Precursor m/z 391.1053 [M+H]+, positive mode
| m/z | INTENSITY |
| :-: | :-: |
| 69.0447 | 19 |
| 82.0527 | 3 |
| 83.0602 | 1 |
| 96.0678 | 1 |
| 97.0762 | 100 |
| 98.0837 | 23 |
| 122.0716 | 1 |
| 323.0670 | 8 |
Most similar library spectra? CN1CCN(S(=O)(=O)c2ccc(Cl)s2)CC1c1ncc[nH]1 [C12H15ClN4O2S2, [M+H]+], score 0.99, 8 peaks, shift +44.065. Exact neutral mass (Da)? 390.0973. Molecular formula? C15H17F3N4O3S. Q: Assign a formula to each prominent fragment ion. 323.0670 C12H14F3N2O3S+, 98.0837 C5H10N2+, 97.0762 C5H9N2+, 82.0527 C4H6N2+, 69.0447 C3H5N2+. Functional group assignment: tertiary amine, sulfonamide, benzene ring, piperazine, imidazole, trifluoromethyl. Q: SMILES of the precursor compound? CN1CCN(S(=O)(=O)c2ccccc2OC(F)(F)F)CC1c1ncc[nH]1. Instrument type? Bruker timsTOF Pro 2. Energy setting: 40 eV. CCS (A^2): 176.6.
